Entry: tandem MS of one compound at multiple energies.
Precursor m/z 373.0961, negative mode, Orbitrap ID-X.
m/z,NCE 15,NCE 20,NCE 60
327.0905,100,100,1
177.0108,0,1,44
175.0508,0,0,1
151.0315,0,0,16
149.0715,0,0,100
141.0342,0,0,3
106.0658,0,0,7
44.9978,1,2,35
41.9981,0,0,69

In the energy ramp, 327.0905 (C18H16ClN2O2-) starts as the base peak and 149.0715 (C8H9N2O-) ends as it.
1. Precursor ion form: [M+HCOO]-
2. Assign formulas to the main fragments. 327.0905 C18H16ClN2O2-; 177.0108 C10H6ClO-; 151.0315 C9H8Cl-; 149.0715 C8H9N2O-; 41.9981 CNO-
3. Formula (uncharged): C18H17ClN2O2
4. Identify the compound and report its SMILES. C(N)(=O)c1cc(NC(=O)C2CC2c2ccc(Cl)cc2)ccc1C
